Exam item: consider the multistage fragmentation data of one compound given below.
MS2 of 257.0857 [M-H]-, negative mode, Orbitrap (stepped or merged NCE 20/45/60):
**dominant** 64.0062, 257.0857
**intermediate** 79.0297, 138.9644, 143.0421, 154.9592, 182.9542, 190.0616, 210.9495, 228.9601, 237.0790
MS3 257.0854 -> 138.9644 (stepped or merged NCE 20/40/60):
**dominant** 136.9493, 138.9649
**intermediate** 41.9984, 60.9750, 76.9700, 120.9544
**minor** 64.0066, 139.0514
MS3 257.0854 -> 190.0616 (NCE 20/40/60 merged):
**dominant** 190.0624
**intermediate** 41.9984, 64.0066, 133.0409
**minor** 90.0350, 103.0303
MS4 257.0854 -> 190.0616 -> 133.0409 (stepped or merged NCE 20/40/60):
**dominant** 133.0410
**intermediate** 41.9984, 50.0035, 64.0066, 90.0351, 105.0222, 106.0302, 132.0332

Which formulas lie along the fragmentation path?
C10H11F2N4O2- -(CH3F2N)-> C9H8N3O2- -(C2H3NO)-> C7H5N2O-
1. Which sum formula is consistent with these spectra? C10H12F2N4O2
2. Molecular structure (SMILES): Cn1c(NCC(C)(F)F)c(C#N)c(=O)n(C)c1=O
